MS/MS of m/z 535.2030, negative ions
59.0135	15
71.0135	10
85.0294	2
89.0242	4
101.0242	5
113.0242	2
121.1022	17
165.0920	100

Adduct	[M+HCOO]-
Formula	C22H34O12
Fragments	165.0920 C10H13O2-, 121.1022 C9H13-, 101.0242 C4H5O3-, 71.0135 C3H3O2-, 59.0135 C2H3O2-
Np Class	Terpenoids > Monoterpenoids > Secoiridoid monoterpenoids
Smiles	CC1=C(C(=O)OC2OC(COC3OC(CO)C(O)C(O)C3O)C(O)C(O)C2O)C(C)(C)CC=C1
Name	jasminoside R
Reported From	Gardenia jasminoides
Instrument	Orbitrap ID-X
Collision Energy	NCE 60%
